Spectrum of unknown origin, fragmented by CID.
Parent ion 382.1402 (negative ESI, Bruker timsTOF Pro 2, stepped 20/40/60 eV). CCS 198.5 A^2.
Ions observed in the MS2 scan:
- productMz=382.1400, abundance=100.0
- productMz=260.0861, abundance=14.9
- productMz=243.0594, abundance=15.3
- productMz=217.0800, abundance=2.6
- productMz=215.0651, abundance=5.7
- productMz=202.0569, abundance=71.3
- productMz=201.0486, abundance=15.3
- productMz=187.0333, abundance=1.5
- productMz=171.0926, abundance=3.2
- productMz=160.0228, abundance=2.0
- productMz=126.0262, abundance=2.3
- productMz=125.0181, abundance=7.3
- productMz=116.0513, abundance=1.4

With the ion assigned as [M-H]-, the free molecule has mass 382.1402 + 1.0073 = 383.1475.
Accurate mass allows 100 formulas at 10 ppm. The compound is C21H22FN3OS (+1.9 ppm, 12 rings plus double bonds).
Diagnostic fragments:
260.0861 C13H14N3OS-, loss of C8H7F
243.0594 C13H11N2OS-, loss of C8H10FN
202.0569 C11H10N2S-, loss of C10H11FNO
201.0486 C11H9N2S-, loss of C10H12FNO
125.0181 C5H5N2S-, loss of C16H16FNO
These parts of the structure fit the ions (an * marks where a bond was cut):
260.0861 *NC(=O)CSc1nc(Cc2ccccc2)c(C)[nH]1
243.0594 *C(=O)CSc1nc(Cc2ccccc2)c(C)[nH]1
202.0569 *Sc1nc(Cc2ccccc2)c(C)[nH]1
201.0486 *Sc1nc(Cc2ccccc2)c(C)[nH]1
Best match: c1cccc(CCNC(=O)CSc2nc(Cc3ccccc3)c(C)[nH]2)c1F [C21H22FN3OS]
